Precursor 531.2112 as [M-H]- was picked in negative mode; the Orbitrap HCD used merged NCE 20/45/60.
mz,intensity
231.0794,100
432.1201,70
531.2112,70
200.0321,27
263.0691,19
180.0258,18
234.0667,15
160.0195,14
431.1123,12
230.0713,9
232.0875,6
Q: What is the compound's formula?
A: C29H27F3N6O
Q: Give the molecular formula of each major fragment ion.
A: 431.1123 C24H14F3N4O-, 263.0691 C15H10F3O-, 232.0875 C15H10N3-, 230.0713 C15H8N3-
Q: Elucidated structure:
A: N1(Cc2ccc(NC(=O)c3ccc(C)c(C#Cc4cnc5cccnn45)c3)cc2C(F)(F)F)CCN(C)CC1
Q: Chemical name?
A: Ponatinib
